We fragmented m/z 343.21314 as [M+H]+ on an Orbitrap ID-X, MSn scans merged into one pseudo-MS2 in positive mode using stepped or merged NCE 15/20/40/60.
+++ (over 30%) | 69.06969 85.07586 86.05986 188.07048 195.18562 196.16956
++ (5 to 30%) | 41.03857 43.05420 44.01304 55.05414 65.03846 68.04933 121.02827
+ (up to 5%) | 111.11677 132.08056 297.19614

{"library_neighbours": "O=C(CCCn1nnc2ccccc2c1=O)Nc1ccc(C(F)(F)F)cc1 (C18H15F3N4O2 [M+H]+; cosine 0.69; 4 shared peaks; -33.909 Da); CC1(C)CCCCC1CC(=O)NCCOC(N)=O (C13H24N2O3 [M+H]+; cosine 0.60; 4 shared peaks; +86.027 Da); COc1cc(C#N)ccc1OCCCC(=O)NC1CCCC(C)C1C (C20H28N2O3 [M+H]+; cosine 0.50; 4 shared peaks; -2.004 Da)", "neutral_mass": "342.2056", "formula": "C19H26N4O2", "fragments": "196.16956 C12H22NO+; 86.05986 C4H8NO+; 69.06969 C5H9+; 55.05414 C4H7+; 44.01304 CH2NO+", "smiles": "CC1CCCC(NC(=O)CCCn2nnc3ccccc3c2=O)C1C"}
